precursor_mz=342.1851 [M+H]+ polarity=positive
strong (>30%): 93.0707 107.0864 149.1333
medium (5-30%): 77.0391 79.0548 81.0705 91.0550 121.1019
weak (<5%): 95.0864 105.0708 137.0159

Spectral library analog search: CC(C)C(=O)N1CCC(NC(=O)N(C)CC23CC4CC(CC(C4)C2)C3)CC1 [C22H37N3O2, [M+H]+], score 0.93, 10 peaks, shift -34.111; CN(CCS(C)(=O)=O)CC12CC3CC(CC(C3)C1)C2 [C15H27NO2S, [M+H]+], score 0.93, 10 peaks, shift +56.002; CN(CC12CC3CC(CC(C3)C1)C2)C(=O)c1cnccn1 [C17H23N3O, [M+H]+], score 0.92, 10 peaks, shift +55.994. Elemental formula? C16H27N3O3S. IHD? 5. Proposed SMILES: C1CN(S(N)(=O)=O)CCN1C(=O)C12CC3CC(CC(C)(C3)C1)C2. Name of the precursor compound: 4-(3-methyladamantane-1-carbonyl)piperazine-1-sulfonamide. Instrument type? Bruker timsTOF Pro 2. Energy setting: 60 eV. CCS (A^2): 179.1.
